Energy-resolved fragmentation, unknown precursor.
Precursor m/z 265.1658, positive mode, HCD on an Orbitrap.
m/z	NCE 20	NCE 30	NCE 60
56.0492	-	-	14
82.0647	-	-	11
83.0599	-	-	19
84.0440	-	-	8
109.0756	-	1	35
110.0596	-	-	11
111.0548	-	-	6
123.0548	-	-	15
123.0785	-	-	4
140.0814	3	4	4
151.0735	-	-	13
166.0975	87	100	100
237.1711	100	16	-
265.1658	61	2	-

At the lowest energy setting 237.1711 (C12H21N4O+) is the base peak; at the highest, 166.0975 (C8H12N3O+) is.
1. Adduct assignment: [M+H]+
2. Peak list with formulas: 237.1711 C12H21N4O+; 166.0975 C8H12N3O+; 151.0735 C7H9N3O+; 123.0548 C6H7N2O+; 110.0596 C6H8NO+; 109.0756 C6H9N2+; 83.0599 C4H7N2+; 82.0647 C5H8N+
3. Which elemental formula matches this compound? C13H20N4O2
4. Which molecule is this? 4-(4-methoxy-6-methylpyrimidin-2-yl)-3-propylpiperazin-2-one
5. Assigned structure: CCCC1C(=O)NCCN1c1nc(C)cc(OC)n1
